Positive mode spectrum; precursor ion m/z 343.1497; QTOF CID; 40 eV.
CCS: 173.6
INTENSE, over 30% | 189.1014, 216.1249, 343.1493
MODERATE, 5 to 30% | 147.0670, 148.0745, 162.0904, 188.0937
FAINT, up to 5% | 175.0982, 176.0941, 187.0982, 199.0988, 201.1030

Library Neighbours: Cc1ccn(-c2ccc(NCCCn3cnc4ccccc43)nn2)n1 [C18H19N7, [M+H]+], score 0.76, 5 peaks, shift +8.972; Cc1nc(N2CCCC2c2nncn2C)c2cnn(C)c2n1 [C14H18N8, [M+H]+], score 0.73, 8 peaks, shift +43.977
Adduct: [M+H]+
Candidate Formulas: C14H17F3N6O (+2.4 ppm), C14H20F2N6S (-4.1 ppm), C17H16F2N6 (+5.8 ppm), C11H21F3N6OS (-7.4 ppm); 62 CHNOPSFCl formulas within 10 ppm
Formula: C14H17F3N6O
Precursor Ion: C14H18F3N6O+
Fragments: 216.1249 C11H14N5+, 147.0670 C7H7N4+
Smiles: Cc1nc(N2CCCC2C(=O)NCC(F)(F)F)c2cnn(C)c2n1
